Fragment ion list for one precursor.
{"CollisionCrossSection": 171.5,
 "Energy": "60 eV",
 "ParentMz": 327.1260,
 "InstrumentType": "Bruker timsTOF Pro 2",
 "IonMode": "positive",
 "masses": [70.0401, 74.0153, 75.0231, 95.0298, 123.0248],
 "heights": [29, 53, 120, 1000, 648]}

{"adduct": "[M+H]+", "neutral_mass": "326.1179", "formula": "C17H15FN4O2", "rdbe": "12", "smiles": "O=C(Nc1cccc(OCCn2cncn2)c1)c1ccc(F)cc1"}
